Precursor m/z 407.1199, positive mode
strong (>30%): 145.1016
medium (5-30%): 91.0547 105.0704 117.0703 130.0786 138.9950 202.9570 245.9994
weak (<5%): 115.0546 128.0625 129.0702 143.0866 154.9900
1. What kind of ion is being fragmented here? [M+H]+
2. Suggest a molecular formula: C20H23ClN2O3S
3. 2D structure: C1(CNC(=O)c2cc(S(=O)(=O)N(C)C)ccc2Cl)CCCc2ccccc21
4. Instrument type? Bruker timsTOF Pro 2
5. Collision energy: 40 eV
6. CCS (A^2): 188.8
